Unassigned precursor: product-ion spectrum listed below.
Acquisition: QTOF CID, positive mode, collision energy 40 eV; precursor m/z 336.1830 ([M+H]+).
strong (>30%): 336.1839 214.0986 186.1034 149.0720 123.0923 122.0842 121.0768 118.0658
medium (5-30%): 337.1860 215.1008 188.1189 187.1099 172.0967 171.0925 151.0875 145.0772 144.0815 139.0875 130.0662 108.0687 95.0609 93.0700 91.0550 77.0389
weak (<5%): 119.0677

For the [M+H]+ case the neutral comes to 336.1830 - 1.0073 = 335.1757 Da.
Formula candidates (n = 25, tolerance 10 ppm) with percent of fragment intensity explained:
C16H22FN5O2 -0.1 ppm, 93%
C17H26N3O2P -1.6 ppm, 94%
C19H21N5O +3.3 ppm, 92%
C16H25N5OS -6.7 ppm, 92%
Tie-break: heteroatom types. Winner C19H21N5O (+3.3 ppm, RDBE 12); runner-up C17H26N3O2P needs more element kinds.
Annotated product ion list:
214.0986 C12H12N3O+, loss of C7H10N2
188.1189 C11H14N3+, loss of C8H8N2O
186.1034 C11H12N3+, loss of C8H10N2O
171.0925 C11H11N2+, loss of C8H11N3O
149.0720 C8H9N2O+, loss of C11H13N3
123.0923 C7H11N2+, loss of C12H11N3O
122.0842 C7H10N2+, loss of C12H12N3O
121.0768 C7H9N2+, loss of C12H13N3O
77.0389 C6H5+, loss of C13H17N5O; phenyl
Structural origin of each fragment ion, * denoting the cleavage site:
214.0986 *C(=O)Nc1c(C)nn(-c2ccccc2)c1C
188.1189 *Nc1c(C)nn(-c2ccccc2)c1C
186.1034 *Nc1c(C)nn(-c2ccccc2)c1C
171.0925 *c1c(C)nn(-c2ccccc2)c1C
Solution: N-(3,5-dimethyl-1-phenyl-1H-pyrazol-4-yl)-3-ethyl-6-methylpyridazine-4-carboxamide (C19H21N5O), SMILES CCc1nnc(C)cc1C(=O)Nc1c(C)nn(-c2ccccc2)c1C.
